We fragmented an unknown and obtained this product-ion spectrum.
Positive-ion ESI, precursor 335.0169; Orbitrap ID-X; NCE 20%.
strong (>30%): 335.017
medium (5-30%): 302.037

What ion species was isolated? [M+H]+
Which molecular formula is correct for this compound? C16H12Cl2N2S
Resolved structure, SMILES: CN1C(=S)CN=C(c2ccccc2Cl)c2cc(Cl)ccc21
